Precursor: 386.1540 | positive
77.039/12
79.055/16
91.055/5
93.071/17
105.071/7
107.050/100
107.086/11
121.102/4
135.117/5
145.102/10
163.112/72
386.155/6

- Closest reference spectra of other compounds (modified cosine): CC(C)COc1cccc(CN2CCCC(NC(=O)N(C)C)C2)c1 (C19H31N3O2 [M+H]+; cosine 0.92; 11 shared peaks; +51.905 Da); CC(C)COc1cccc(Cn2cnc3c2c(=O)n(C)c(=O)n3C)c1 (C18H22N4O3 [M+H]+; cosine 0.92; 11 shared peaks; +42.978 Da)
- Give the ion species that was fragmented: [M+H]+
- Possible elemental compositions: C20H23N3O3S (+1.8 ppm), C12H19N9O6 (+2.3 ppm), C19H28ClNO3S (-2.9 ppm), C11H28N7O2PS2 (-4.2 ppm), C14H24N7O2PS (+4.5 ppm); 104 CHNOPSFCl formulas within 10 ppm
- Give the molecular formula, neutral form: C20H23N3O3S
- Compute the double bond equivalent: 11
- What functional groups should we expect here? sulfone, benzene ring, pyrimidine
- Give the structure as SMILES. CC(C)COc1cccc(CNc2ncnc3ccc(S(C)(=O)=O)cc23)c1
- Record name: 6-methanesulfonyl-N-{[3-(2-methylpropoxy)phenyl]methyl}quinazolin-4-amine
- Which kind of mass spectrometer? Bruker timsTOF Pro 2
- Which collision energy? 40 eV
- CCS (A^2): 202.8
